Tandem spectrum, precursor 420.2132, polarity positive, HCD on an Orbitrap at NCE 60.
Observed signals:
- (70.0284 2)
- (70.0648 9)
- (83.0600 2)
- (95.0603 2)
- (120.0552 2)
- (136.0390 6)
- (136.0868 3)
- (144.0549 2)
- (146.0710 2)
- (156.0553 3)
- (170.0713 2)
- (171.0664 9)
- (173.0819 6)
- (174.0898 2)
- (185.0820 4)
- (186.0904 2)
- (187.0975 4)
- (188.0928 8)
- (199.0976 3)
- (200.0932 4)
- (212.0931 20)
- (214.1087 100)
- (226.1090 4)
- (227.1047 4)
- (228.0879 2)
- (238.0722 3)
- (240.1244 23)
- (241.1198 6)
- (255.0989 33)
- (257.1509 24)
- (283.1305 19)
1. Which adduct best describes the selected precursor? [M+H]+
2. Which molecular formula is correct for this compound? C22H25N7O2
3. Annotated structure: CCOc1ccccc1NC(=O)N1CCN(c2ccc(Nc3cccnc3)nn2)CC1
